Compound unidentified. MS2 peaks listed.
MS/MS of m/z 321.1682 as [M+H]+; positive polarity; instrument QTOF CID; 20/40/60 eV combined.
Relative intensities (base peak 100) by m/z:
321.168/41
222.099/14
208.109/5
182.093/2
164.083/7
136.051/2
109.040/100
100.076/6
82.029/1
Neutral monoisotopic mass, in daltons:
320.1597
Identify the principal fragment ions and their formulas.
208.109 C10H14N3O2+, 164.083 C8H10N3O+, 109.040 C5H5N2O+, 100.076 C5H10NO+
Give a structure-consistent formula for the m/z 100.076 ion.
C5H10NO+
Fragment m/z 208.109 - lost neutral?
C4H7N3O
Which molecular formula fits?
C14H20N6O3
What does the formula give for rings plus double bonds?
8
Deduced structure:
C(=O)(c1cnn(C)c1)N1CC(OC)CC1c1n[nH]c(=O)n1CC
